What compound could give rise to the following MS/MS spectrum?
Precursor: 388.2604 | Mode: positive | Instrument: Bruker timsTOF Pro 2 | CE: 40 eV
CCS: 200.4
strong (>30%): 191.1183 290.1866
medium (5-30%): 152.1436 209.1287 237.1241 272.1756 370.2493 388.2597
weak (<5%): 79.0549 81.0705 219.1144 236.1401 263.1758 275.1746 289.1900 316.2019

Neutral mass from [M+H]+: 388.2604 - 1.0073 = 387.2531 Da.
Within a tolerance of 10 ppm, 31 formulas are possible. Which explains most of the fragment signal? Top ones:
C15H33N9OS +0.6 ppm, 86%
C22H33N3O3 +2.4 ppm, 95%
C16H34N7O2P +5.1 ppm, 72%
C15H30FN9O2 +6.4 ppm, 81%
C20H32F3N3O +8.7 ppm, 68%
Most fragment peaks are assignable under C22H33N3O3, so it is kept (+2.4 ppm, RDBE 8).
Going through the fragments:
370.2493 C22H32N3O2+, loss of water (H2O)
290.1866 C16H24N3O2+, loss of C6H10O
272.1756 C16H22N3O+, loss of C6H12O2
191.1183 C11H15N2O+, loss of C11H19NO2
152.1436 C10H18N+, loss of C12H16N2O3
Result: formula C22H33N3O3, SMILES CC1CN(c2ccnc(C(=O)N3CC(C)(C)OC4(CCCC4)C3)c2)CC(C)O1
